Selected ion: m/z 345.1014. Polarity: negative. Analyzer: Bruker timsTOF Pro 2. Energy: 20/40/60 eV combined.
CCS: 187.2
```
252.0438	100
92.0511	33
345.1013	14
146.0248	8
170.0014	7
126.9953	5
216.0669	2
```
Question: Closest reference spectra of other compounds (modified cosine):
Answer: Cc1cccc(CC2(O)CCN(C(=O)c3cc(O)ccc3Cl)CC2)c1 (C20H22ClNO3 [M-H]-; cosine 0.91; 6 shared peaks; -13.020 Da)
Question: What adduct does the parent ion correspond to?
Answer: [M-H]-
Question: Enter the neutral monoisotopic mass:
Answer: 346.1084
Question: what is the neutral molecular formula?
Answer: C18H19ClN2O3
Question: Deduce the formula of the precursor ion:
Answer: C18H18ClN2O3-
Question: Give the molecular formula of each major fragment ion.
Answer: 252.0438 C12H11ClNO3-; 170.0014 C7H5ClNO2-; 146.0248 C8H4NO2-; 126.9953 C6H4ClO-; 92.0511 C6H6N-
Question: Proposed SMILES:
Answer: O=C(c1cc(O)ccc1Cl)N1CCC(O)(Cc2ccncc2)CC1
